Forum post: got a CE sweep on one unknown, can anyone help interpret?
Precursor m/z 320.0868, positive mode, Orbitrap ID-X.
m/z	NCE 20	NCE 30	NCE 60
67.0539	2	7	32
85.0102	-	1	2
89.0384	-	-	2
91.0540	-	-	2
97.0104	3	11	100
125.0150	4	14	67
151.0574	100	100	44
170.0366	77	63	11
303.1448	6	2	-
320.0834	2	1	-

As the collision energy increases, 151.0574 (C9H11S+) gives way to 97.0104 (C5H5S+) as the dominant ion.
Which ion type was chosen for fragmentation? [M+H]+
Can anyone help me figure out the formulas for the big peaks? 170.0366 C8H9ClNO+; 151.0574 C9H11S+; 125.0150 C7H6Cl+; 97.0104 C5H5S+; 67.0539 C5H7+
Which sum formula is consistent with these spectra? C17H18ClNOS
Which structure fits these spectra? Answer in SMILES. O=C(Cc1ccccc1Cl)NC1(c2cccs2)CCCC1
